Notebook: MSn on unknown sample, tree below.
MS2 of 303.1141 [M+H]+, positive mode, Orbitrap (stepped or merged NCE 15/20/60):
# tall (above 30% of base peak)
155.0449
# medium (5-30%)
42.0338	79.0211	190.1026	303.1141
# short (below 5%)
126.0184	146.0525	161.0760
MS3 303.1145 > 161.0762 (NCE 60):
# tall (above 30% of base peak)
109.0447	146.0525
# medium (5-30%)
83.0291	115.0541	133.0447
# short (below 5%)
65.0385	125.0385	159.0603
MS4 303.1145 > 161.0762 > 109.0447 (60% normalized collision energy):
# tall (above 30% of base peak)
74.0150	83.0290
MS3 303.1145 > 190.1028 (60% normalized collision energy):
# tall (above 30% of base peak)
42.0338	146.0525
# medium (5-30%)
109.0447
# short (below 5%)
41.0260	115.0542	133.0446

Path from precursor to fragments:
C16H16FN2O3+ -(C5H6N2O3)-> C11H10F+ -(C4H4)-> C7H6F+
C16H16FN2O3+ -(C4H3NO3)-> C12H13FN+
- Identify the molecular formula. C16H15FN2O3
- Propose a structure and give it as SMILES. O=C(O)c1coc(CN2CC=C(c3ccc(F)cc3)CC2)n1
